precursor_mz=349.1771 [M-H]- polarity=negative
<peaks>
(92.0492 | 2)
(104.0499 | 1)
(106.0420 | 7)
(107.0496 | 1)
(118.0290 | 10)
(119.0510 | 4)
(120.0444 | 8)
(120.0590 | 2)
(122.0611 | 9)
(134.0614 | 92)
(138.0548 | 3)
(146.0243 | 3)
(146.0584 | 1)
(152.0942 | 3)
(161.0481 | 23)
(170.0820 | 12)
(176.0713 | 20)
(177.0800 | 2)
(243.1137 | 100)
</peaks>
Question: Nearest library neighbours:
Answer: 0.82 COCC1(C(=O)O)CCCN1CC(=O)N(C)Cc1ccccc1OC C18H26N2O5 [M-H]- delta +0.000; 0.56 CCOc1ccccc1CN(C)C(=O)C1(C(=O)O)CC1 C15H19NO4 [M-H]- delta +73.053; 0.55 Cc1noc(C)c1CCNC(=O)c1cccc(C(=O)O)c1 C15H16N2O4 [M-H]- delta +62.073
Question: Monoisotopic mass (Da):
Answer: 350.1842
Question: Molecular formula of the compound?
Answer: C18H26N2O5
Question: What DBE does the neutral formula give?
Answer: 7
Question: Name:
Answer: 2-(methoxymethyl)-1-({[(4-methoxyphenyl)methyl](methyl)carbamoyl}methyl)pyrrolidine-2-carboxylic acid
Question: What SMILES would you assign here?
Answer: COCC1(C(=O)O)CCCN1CC(=O)N(C)Cc1ccc(OC)cc1
Question: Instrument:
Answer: Bruker timsTOF Pro 2
Question: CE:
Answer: 40 eV
Question: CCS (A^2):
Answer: 187.2
